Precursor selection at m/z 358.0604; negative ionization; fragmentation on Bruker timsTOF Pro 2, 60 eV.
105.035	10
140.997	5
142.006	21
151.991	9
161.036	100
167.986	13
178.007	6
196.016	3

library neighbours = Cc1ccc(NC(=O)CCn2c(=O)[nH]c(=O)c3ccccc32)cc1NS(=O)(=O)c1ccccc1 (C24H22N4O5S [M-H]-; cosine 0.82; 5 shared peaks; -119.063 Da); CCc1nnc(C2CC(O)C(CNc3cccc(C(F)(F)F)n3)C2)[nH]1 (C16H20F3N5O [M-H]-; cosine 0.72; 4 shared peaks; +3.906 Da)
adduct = [M-H]-
formula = C17H14ClN3O4
groups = amide; phenol; benzene ring; aryl chloride
smiles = O=C(CCn1[nH]c(=O)c2ccccc2c1=O)Nc1cccc(Cl)c1O
name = N-(3-chloro-2-hydroxyphenyl)-3-(1,4-dioxo-1,2,3,4-tetrahydrophthalazin-2-yl)propanamide
